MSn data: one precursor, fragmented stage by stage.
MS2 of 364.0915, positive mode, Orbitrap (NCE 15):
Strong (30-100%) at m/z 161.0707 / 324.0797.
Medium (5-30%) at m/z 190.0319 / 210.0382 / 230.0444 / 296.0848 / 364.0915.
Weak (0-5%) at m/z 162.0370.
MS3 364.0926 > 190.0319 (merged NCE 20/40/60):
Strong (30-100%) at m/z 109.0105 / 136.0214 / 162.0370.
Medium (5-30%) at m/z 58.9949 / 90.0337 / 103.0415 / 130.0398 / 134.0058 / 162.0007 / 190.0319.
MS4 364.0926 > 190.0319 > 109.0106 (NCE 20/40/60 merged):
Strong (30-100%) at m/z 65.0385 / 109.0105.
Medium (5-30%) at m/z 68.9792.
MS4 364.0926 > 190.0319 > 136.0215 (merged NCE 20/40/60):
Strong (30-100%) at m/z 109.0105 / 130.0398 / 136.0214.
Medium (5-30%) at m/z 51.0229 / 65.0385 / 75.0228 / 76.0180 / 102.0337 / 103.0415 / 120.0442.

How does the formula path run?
C17H16F2N3O2S+ -(C7H8F2N2O)-> C10H8NOS+ -(C4H3NO)-> C6H5S+
C17H16F2N3O2S+ -(C7H8F2N2O)-> C10H8NOS+ -(C3H2O)-> C7H6NS+
Ionization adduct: [M+H]+. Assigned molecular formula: C17H15F2N3O2S. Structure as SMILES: O=C(NCCn1cc(-c2ccoc2)cn1)c1ccccc1SC(F)F. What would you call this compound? 2-[(difluoromethyl)sulfanyl]-N-{2-[4-(furan-3-yl)-1H-pyrazol-1-yl]ethyl}benzamide.
